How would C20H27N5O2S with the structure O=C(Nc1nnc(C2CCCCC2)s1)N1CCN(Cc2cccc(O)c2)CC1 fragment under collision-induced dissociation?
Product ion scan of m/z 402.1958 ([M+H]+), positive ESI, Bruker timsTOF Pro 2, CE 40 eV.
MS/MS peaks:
mz | Intensity | Ion
212.067 | 60 | 
210.070 | 999 | C9H12N3OS+
193.134 | 556 | C11H17N2O+
167.064 | 25 | C8H11N2S+
110.097 | 25 | C7H12N+
107.049 | 339 | C7H7O+
85.076 | 63 | C4H9N2+
